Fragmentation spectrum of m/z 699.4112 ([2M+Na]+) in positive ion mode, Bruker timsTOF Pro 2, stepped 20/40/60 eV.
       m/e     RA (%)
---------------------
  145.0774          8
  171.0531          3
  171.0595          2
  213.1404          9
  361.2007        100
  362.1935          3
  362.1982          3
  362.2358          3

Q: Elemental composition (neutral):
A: C20H26N4O
Q: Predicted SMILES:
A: O=C(NCCc1ccccn1)NCc1ccccc1N1CCCCC1
